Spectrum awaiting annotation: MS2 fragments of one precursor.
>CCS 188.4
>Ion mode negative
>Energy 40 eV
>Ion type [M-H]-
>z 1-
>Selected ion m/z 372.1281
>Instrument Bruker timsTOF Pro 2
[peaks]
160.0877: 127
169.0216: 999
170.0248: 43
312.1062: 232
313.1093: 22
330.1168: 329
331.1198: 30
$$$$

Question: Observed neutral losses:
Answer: C2H2O (ketene) to 330.1168
Question: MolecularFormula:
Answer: C18H17F2N5O2
Question: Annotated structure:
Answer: CC(=O)Nc1cc(F)c(F)cc1NC(=O)c1cc(C)nc2c1c(C)nn2C
